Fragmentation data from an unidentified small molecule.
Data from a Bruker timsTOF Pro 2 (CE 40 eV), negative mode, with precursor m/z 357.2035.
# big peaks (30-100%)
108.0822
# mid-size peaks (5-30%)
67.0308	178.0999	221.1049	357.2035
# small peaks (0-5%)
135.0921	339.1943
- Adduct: [M-H]-
- what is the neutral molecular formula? C18H26N6O2
- Structure, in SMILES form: Cn1cnnc1C1CC(O)C(CNC(=O)c2ccnn2CC2CCC2)C1
